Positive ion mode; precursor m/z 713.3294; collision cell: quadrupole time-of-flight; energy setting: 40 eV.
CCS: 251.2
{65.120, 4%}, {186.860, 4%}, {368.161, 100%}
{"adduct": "[2M+Na]+", "formula": "C18H23N3O4"}
